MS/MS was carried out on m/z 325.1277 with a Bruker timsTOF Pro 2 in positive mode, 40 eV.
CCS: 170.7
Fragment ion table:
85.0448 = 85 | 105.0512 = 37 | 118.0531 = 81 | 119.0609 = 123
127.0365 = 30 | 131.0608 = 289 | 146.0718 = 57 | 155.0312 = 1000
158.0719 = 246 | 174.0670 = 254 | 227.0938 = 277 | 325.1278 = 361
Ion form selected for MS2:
[M+H]+
What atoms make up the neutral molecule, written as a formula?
C15H15F3N4O
Structure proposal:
CCC(CC(F)(F)F)c1nc(Cn2cnc3ccccc32)no1
